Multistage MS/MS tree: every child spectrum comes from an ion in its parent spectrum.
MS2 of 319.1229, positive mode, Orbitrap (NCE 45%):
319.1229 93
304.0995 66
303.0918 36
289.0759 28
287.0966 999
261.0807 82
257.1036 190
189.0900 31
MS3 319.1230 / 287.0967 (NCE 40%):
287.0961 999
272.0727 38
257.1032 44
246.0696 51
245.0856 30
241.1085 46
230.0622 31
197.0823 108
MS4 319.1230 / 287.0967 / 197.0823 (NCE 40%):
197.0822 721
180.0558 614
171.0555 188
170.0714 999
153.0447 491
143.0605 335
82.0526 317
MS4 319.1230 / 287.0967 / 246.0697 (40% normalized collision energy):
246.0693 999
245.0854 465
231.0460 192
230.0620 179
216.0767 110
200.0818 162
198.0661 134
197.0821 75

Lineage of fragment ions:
C15H19N4O2S+, minus CH4O gives C14H15N4OS+, minus C3H6OS gives C11H9N4+
C15H19N4O2S+, minus CH4O gives C14H15N4OS+, minus C2H3N gives C12H12N3OS+
- Which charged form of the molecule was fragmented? [M+H]+
- Suggest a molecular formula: C15H18N4O2S
- Putative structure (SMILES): COc1ccc(NC(C)=O)cc1Nc1nc(SC)ncc1C
